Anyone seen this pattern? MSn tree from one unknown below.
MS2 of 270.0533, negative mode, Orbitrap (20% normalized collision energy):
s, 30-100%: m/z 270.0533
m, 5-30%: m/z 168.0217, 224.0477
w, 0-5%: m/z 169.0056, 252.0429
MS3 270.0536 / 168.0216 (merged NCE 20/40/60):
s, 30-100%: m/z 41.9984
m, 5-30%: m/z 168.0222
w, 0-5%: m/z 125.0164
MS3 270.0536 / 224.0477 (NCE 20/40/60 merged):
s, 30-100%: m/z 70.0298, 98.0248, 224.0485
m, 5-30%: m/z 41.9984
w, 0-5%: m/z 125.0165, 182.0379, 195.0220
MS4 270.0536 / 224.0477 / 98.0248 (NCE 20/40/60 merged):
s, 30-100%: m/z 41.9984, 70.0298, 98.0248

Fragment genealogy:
C12H13ClNO4-, minus C4H6O3 gives C8H7ClNO-
C12H13ClNO4-, minus CH2O2 gives C11H11ClNO2-, minus C7H7Cl gives C4H4NO2-
Question: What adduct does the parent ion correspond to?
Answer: [M-H]-
Question: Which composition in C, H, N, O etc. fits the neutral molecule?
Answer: C12H14ClNO4
Question: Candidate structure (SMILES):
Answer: C(=O)(O)C(C)(O)CNC(=O)c1ccc(C)c(Cl)c1
